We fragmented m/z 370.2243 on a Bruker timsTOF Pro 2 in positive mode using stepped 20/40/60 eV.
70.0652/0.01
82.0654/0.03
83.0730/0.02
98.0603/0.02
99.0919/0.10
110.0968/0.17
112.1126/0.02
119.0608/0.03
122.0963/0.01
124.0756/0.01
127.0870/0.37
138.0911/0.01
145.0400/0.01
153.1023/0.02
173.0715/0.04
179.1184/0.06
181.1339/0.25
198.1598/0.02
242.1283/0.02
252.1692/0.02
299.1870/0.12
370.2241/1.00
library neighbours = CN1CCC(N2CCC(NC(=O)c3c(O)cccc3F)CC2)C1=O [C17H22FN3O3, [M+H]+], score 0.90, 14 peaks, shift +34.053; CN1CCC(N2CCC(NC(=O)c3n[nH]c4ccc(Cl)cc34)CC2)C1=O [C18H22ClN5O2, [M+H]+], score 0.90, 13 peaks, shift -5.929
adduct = [M+H]+
candidate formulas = C20H27N5O2 (+1.5 ppm), C17H31ClF3N3 (+3.2 ppm), C17H33F2NO3S (+5.7 ppm), C17H28F5N3 (-9.0 ppm), C25H27N3 (-9.4 ppm); 34 CHNOPSFCl formulas within 10 ppm
formula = C20H27N5O2
fragments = 181.1339 C10H17N2O+, 127.0870 C6H11N2O+, 110.0968 C7H12N+
name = 3-(1H-1,3-benzodiazol-1-yl)-N-[1-(1-methyl-2-oxopyrrolidin-3-yl)piperidin-4-yl]propanamide
smiles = CN1CCC(N2CCC(NC(=O)CCn3cnc4ccccc43)CC2)C1=O
